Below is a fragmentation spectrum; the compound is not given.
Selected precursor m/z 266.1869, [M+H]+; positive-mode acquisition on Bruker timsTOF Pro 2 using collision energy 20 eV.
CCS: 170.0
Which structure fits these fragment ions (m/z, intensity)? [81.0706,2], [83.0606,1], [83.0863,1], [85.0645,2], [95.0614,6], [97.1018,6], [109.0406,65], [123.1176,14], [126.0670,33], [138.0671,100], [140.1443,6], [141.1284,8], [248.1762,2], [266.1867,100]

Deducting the [M+H]+ adduct from the precursor gives 266.1869 - 1.0073 = 265.1796 Da.
7 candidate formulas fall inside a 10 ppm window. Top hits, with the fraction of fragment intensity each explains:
C11H24FN3O3 -2.1 ppm, 10%
C14H23N3O2 +2.2 ppm, 100%
C9H24ClN7 +5.5 ppm, 73%
Since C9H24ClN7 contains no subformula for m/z 126.0670, and C14H23N3O2 yields C5H8N3O+, the latter is preferred.
The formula C14H23N3O2 best accounts for the observed fragments, at +2.2 ppm and RDBE 5.
Reading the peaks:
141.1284 C9H17O+, loss of C5H7N3O
140.1443 C9H18N+, loss of C5H6N2O2
138.0671 C6H8N3O+, loss of C8H16O
126.0670 C5H8N3O+, loss of C9H16O
123.1176 C9H15+, loss of C5H9N3O2
109.0406 C5H5N2O+, loss of C9H19NO
97.1018 C7H13+, loss of C7H11N3O2
Structural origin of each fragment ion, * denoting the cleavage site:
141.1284 *CC1CCOC1C(C)(C)C
138.0671 *CNC(=O)c1ccnn1C
126.0670 *NC(=O)c1ccnn1C
109.0406 *C(=O)c1ccnn1C
Hence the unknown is Cn1nccc1C(=O)NCC1CCOC1C(C)(C)C, corresponding to C14H23N3O2.
